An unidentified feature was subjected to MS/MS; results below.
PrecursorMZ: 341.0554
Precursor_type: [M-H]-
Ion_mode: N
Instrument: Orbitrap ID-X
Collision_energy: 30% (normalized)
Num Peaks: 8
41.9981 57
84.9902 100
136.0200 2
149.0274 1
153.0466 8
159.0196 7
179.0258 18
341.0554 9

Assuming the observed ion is [M-H]-, M is 341.0554 + 1.0073 = 342.0627 Da.
Formula: C15H10F4N2O3, -0.2 ppm, RDBE 10 (one of 64 candidates at 5 ppm).
Assigned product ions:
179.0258 C8H4FN2O2-, loss of C7H5F3O
159.0196 C8H3N2O2-, loss of C7H6F4O
153.0466 C7H6FN2O-, loss of C8H3F3O2
84.9902 CF3O-, loss of C14H9FN2O2
41.9981 CNO-, loss of C14H9F4NO2; cyanate
Parts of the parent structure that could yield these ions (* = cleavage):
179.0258 *C(=O)Nc1ccc(F)c(C(N)=O)c1
159.0196 *C(=O)Nc1ccc(*)c(C(N)=O)c1
153.0466 *Nc1ccc(F)c(C(N)=O)c1
84.9902 *OC(F)(F)F
We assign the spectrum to 2-fluoro-5-[2-(trifluoromethoxy)benzamido]benzamide, formula C15H10F4N2O3, SMILES NC(=O)c1cc(NC(=O)c2ccccc2OC(F)(F)F)ccc1F.
